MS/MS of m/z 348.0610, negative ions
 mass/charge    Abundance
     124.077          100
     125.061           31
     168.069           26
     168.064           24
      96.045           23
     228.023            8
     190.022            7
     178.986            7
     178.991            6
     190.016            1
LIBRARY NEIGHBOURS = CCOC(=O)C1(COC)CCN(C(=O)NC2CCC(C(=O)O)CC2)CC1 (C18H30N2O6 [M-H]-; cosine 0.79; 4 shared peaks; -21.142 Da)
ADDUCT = [M-H]-
NEUTRAL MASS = 349.0693
FORMULA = C15H15ClF3NO3
FRAGMENTS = 178.986 C7H3ClF3-; 125.061 C7H9O2-; 124.077 C7H10NO-; 96.045 C5H6NO-
GROUPS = carboxylic acid, amide, benzene ring, trifluoromethyl, aryl chloride
NAME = 4-[3-chloro-5-(trifluoromethyl)benzamido]cyclohexane-1-carboxylic acid
SMILES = C1CC(NC(=O)c2cc(Cl)cc(C(F)(F)F)c2)CCC1C(=O)O
INSTRUMENT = Bruker timsTOF Pro 2
COLLISION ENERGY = 60 eV
CCS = 176.7
